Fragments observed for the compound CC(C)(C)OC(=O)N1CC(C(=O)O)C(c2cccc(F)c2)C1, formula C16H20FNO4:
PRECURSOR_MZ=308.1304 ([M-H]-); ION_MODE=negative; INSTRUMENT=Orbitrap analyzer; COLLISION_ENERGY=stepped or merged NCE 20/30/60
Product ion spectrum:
mz,intensity,formula
308.129,100,C16H19FNO4-
41.998,77,CNO-
135.060,72,C9H8F-
57.034,51,C3H5O-
208.076,42,
73.065,28,C4H9O-
133.045,14,C9H6F-
190.067,5,
